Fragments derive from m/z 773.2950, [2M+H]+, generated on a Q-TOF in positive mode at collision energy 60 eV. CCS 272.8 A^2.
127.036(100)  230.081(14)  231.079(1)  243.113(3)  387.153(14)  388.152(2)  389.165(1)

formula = C21H20F2N2O3
groups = amide; imide; benzene ring; aryl fluoride
smiles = CCCCN1C(=O)c2ccc(C(=O)N(C)Cc3ccc(F)cc3F)cc2C1=O
